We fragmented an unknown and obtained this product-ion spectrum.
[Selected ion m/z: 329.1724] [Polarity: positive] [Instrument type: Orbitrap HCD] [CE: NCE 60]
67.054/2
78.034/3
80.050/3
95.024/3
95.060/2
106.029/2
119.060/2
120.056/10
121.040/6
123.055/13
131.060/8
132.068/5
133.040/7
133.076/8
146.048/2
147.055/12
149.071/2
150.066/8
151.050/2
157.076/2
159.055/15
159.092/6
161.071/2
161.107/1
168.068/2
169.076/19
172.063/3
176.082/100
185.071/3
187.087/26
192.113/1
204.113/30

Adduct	[M+H]+
Neutral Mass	328.1648
Precursor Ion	C16H21N6O2+
Formula	C16H20N6O2
Groups	amide, pyridine, piperidine, pyrazole
Smiles	CNC(=O)c1ccn(C2CCCN(c3ccncc3C(N)=O)C2)n1
